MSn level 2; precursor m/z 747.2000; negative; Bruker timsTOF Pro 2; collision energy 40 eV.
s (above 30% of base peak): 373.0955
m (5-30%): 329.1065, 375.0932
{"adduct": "[2M-H]-", "formula": "C19H19ClN2O4", "fragments": "373.0955 C19H18ClN2O4-, 329.1065 C18H18ClN2O2-", "smiles": "C(=O)(c1ccc(=O)n(Cc2ccccc2Cl)c1)N1CCC(C)(C(=O)O)C1"}
